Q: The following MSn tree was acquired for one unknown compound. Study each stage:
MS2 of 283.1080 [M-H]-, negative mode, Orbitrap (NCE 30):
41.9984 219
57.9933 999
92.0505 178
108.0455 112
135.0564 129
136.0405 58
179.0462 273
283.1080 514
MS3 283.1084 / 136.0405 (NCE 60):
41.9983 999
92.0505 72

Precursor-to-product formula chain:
C16H15N2O3-, minus C9H9NO gives C7H6NO2-
formula: C16H16N2O3
smiles: O=C(NO)c1cccc(C(=O)NCCc2ccccc2)c1
